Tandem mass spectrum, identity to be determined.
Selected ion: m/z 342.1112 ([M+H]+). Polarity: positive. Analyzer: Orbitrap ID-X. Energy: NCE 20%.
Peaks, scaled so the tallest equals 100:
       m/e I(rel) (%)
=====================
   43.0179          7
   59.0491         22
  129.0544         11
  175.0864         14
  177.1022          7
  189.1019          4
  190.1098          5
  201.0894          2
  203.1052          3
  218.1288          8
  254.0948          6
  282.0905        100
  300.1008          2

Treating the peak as [M+H]+ leaves a neutral of 342.1112 - 1.0073 = 341.1039 Da.
36 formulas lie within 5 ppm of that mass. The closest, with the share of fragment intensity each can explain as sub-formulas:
C16H16N5O2P -0.7 ppm, 91%
C14H19N3O5S -1.8 ppm, 97%
C15H20FN3OS2 +2.2 ppm, 91%
C12H13F2N7O3 -2.6 ppm, 93%
C13H17FN5O3P -4.0 ppm, 96%
Chosen: C14H19N3O5S. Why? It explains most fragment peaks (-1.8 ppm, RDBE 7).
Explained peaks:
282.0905 C12H16N3O3S+, loss of acetic acid (C2H4O2)
218.1288 C12H16N3O+, loss of C2H4O4S
177.1022 C10H13N2O+, loss of C4H7NO4S
175.0864 C10H11N2O+, loss of C4H9NO4S
129.0544 C6H9O3+, loss of C8H11N3O2S
59.0491 C3H7O+, loss of C11H13N3O4S
43.0179 C2H3O+, loss of C12H17N3O4S
Annotated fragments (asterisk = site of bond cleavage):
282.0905 *C(C)(C)C(=O)Nc1ccc2c(c1)N(C)S(=O)(=O)N2C
129.0544 *C(=O)C(C)(C)OC(C)=O
59.0491 *OC(*)(C)C
This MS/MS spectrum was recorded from CC(=O)OC(C)(C)C(=O)Nc1ccc2c(c1)N(C)S(=O)(=O)N2C, which has the formula C14H19N3O5S.
